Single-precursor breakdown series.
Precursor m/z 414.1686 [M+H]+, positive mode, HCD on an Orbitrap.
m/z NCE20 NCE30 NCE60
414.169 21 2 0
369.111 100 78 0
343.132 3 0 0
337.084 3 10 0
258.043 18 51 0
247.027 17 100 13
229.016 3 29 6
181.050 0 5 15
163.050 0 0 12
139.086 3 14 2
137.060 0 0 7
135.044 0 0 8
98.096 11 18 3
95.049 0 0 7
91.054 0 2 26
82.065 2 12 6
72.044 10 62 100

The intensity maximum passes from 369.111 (C16H21N2O6S+) at low energy to 72.044 (C3H6NO+) at high energy.
Key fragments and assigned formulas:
369.111 C16H21N2O6S+, 337.084 C15H17N2O5S+, 258.043 C10H12NO5S+, 229.016 C9H9O5S+, 139.086 C7H11N2O+, 98.096 C6H12N+, 91.054 C7H7+, 82.065 C5H8N+
Which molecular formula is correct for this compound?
C18H27N3O6S
SMILES:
COC(=O)c1ccc(OC)c(S(=O)(=O)NCC2CCN(C(=O)N(C)C)CC2)c1
